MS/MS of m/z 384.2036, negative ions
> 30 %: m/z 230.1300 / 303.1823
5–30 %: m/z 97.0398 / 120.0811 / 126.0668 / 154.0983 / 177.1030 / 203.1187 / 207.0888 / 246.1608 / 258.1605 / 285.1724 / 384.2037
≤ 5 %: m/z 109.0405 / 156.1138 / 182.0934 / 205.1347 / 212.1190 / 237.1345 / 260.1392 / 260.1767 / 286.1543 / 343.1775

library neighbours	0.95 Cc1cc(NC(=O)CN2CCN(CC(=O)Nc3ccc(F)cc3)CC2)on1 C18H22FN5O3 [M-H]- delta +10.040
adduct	[M-H]-
formula	C20H27N5O3
precursor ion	C20H26N5O3-
fragments	303.1823 C16H23N4O2-, 258.1605 C15H20N3O-, 246.1608 C14H20N3O-, 230.1300 C13H16N3O-, 154.0983 C7H12N3O-, 126.0668 C5H8N3O-, 120.0811 C8H10N-, 97.0398 C4H5N2O-
groups	amide; tertiary amine; benzene ring; piperazine
smiles	Cc1cc(NC(=O)CN2CCN(CC(=O)Nc3cccc(C)c3C)CC2)on1
instrument	Bruker timsTOF Pro 2
collision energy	40 eV
ccs	195.8
